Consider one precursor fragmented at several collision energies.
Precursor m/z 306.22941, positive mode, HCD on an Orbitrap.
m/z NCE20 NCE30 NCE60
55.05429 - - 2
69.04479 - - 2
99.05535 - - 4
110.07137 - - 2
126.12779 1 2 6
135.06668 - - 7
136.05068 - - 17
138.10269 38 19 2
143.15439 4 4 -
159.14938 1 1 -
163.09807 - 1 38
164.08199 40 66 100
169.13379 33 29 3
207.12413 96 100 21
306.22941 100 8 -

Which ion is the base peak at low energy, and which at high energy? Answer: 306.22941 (C16H28N5O+) and 164.08199 (C8H10N3O+), respectively.
What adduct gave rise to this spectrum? [M+H]+
Product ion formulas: 207.12413 C10H15N4O+; 169.13379 C9H17N2O+; 164.08199 C8H10N3O+; 163.09807 C8H11N4+; 138.10269 C7H12N3+; 136.05068 C6H6N3O+
Write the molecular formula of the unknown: C16H27N5O
Any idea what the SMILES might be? Cc1nn2c(c1C(=O)NCCN1CCCC(C)C1)NCCC2
